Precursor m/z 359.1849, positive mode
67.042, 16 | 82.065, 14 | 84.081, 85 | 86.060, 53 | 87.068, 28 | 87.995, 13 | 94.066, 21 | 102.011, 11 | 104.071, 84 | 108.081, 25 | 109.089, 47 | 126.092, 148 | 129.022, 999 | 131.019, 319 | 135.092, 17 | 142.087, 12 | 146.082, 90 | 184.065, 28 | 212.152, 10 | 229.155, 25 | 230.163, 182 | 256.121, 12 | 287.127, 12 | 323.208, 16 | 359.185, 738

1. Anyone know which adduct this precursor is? [M+H]+
2. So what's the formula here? C16H27ClN4O3
3. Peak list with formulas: 146.082 C6H12NO3+, 129.022 C5H6ClN2+, 126.092 C7H12NO+, 109.089 C7H11N+, 104.071 C4H10NO2+, 86.060 C4H8NO+, 84.081 C5H10N+
4. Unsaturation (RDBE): 5
5. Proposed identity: 2-({4-[(4-chloro-1-methyl-1H-pyrazol-5-yl)methyl]-6,6-dimethylmorpholin-2-yl}methoxy)-N,N-dimethylacetamide
6. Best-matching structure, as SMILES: CN(C)C(=O)COCC1CN(Cc2c(Cl)cnn2C)CC(C)(C)O1
7. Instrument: Bruker timsTOF Pro 2
8. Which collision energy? 20/40/60 eV combined
9. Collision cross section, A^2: 178.4
